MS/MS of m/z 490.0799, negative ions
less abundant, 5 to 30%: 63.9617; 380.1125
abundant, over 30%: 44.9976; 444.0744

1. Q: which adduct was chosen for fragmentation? [M+HCOO]-
2. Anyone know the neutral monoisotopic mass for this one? 445.0818
3. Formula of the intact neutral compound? C22H20FNO4S2
4. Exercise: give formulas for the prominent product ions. 444.0744 C22H19FNO4S2-; 380.1125 C22H19FNO2S-
5. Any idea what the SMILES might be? O=C(c1cccc(Oc2ccc(F)cc2)c1)N1CCC(c2cccs2)S(=O)(=O)CC1
6. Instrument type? Orbitrap ID-X
7. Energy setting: 15% (normalized)
